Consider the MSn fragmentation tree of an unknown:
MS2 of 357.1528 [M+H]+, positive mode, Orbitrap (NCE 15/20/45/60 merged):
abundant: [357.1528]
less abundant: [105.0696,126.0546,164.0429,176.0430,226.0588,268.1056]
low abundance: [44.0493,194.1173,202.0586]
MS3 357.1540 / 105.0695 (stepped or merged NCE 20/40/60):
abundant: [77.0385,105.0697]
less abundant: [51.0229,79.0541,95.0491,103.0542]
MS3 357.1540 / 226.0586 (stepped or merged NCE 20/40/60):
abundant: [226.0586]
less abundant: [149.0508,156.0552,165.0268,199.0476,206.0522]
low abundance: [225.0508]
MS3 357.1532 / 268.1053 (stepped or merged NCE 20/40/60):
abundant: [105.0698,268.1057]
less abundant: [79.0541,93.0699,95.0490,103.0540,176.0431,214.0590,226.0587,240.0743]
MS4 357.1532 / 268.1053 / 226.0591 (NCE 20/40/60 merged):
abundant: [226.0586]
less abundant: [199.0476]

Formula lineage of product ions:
C16H20F3N4O2+, minus C8H11F3N4O2 gives C8H9+
C16H20F3N4O2+, minus C6H13NO2 gives C10H7F3N3+
C16H20F3N4O2+, minus C3H7NO2 gives C13H13F3N3+, minus C3H6 gives C10H7F3N3+
1. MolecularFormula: C16H19F3N4O2
2. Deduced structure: CN1CC2(CC3CCC(C2)N3c2nccc(C(F)(F)F)n2)OCC1=O
